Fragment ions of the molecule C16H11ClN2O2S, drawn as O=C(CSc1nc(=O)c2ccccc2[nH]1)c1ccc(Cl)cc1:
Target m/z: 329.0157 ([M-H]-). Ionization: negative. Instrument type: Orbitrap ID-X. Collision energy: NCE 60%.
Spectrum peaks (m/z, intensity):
s [30-100%] at m/z 145.0401 [C8H5N2O-],190.0200 [C9H6N2OS-].
m [5-30%] at m/z 41.9981 [CNO-],116.0375 [C7H4N2-],156.9877 [C7H6ClS-],161.0351.
w [0-5%] at m/z 189.0121 [C9H5N2OS-].
